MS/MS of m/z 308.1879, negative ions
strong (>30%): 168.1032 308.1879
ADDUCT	[M-H]-
FORMULA	C17H27NO4
SMILES	CC1CCC(CCC(=O)N2C(C(=O)O)CC3CCCCC32)O1
INSTRUMENT	Bruker timsTOF Pro 2
COLLISION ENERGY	20 eV
CCS	179.3
